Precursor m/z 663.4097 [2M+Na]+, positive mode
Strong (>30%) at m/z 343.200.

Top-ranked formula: C18H28N2O3
Which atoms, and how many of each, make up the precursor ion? C36H56N4NaO6+
Instrument: Bruker timsTOF Pro 2
CE: 40 eV
CCS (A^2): 256.3
